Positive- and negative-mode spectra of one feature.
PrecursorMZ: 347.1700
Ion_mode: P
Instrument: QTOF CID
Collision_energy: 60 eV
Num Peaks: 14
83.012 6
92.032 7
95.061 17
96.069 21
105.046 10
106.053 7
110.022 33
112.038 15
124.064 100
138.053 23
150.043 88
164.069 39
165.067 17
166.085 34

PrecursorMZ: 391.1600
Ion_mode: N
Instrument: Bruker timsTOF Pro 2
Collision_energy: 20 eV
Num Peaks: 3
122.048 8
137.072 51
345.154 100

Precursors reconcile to 346.1627 from 347.1700 as [M+H]+; 346.1618 from 391.1600 as [M+HCOO]-.
Q: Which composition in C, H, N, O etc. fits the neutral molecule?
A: C15H21F3N4O2
Q: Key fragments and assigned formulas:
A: from the [M+H]+ precursor, 166.085 C7H11F3N+, 164.069 C7H9F3N+, 138.053 C5H7F3N+, 110.022 C3H3F3N+, 96.069 C5H8N2+
Q: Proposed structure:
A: COc1ncc(C)cc1NC(=O)NCC1CCN(CC(F)(F)F)C1
